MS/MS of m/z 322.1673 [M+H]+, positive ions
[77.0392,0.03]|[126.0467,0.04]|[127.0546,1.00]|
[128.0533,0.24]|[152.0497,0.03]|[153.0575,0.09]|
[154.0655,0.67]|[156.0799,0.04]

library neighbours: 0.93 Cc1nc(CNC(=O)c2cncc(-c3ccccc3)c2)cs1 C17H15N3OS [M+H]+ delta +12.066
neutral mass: 321.1590
formula: C18H19N5O
fragments: 156.0799 C11H10N+; 154.0655 C11H8N+; 153.0575 C11H7N+; 77.0392 C6H5+
smiles: CC(C)n1ncnc1CNC(=O)c1cncc(-c2ccccc2)c1
instrument: Bruker timsTOF Pro 2
collision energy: 60 eV
ccs: 187.9
